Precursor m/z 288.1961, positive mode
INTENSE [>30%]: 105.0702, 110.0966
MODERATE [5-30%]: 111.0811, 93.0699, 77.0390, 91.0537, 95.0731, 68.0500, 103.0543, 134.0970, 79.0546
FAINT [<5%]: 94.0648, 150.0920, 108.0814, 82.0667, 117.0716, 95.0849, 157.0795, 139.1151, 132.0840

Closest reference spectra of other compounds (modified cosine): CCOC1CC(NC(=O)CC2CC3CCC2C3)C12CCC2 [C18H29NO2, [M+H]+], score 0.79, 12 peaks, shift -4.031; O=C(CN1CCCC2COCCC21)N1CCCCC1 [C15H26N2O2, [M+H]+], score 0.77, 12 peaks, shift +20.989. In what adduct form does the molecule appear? [M+H-H2O]+. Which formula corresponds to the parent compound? C18H27NO3. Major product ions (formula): 111.0811 C7H11O+, 110.0966 C7H12N+, 105.0702 C8H9+, 93.0699 C7H9+, 77.0390 C6H5+. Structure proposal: CCOC1CC(O)(CNC(=O)C(C)c2ccccc2)C1(C)C. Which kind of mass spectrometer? Bruker timsTOF Pro 2. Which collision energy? 40 eV. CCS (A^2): 167.7.
